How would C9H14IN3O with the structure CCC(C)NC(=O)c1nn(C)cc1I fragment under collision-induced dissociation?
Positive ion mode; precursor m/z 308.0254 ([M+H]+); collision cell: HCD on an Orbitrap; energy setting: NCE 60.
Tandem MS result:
42.034 3 "C2H4N+"; 53.026 3 "C3H3N+"; 80.036 15 "C4H4N2+"; 108.031 15 "C5H4N2O+"; 234.936 100 "C5H4IN2O+".
